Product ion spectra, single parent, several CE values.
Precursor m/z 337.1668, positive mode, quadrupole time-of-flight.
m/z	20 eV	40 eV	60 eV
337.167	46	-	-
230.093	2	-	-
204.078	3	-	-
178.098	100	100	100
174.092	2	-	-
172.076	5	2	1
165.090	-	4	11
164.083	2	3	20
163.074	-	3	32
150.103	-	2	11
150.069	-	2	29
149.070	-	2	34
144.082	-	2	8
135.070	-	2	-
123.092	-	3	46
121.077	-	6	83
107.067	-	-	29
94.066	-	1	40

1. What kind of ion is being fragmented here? [M+H]+
2. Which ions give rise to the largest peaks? 178.098 C9H12N3O+, 164.083 C8H10N3O+, 150.103 C8H12N3+, 149.070 C8H9N2O+, 123.092 C7H11N2+, 121.077 C7H9N2+
3. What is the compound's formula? C19H20N4O2
4. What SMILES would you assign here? Cc1ccc(-c2cc(CN3CCc4nn(C)c(=O)cc4C3)on2)cc1
